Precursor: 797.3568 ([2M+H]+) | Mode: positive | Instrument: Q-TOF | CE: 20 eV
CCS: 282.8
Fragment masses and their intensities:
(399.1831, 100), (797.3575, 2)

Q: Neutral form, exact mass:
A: 398.1743
Q: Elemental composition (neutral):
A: C24H22N4O2
